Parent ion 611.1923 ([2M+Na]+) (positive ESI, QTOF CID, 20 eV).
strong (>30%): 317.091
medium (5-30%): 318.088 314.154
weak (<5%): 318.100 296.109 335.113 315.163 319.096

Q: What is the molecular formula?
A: C14H15FN2O4
